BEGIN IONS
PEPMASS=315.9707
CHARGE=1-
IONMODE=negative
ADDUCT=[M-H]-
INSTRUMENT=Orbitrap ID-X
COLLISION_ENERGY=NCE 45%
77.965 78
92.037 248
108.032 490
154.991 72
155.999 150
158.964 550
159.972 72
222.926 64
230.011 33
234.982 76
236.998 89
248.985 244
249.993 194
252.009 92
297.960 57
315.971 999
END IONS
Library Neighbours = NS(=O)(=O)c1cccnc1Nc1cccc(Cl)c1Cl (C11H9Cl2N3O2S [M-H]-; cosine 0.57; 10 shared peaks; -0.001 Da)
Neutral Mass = 316.9793
Formula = C11H9Cl2N3O2S
Smiles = NS(=O)(=O)c1cnccc1Nc1ccc(Cl)c(Cl)c1
